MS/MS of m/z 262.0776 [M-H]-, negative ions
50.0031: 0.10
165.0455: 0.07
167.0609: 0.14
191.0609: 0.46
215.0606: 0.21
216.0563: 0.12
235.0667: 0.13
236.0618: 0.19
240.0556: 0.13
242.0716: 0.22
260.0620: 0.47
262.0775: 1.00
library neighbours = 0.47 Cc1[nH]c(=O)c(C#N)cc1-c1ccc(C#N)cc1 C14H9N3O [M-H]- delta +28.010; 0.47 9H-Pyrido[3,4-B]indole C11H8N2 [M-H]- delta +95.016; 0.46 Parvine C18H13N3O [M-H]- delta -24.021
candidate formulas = C11H19ClNO2P (+2.6 ppm), C11H13N5OS (+3.0 ppm), C9H18N3O2PS (-3.3 ppm), C16H10FN3 (-3.8 ppm); 11 CHNOPSFCl formulas within 5 ppm
formula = C16H10FN3
class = Pyridoindoles
smiles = Fc1ccc(-c2ccc3c(c2)[nH]c2ccncc23)cn1
instrument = Orbitrap ID-X
collision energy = NCE 75%
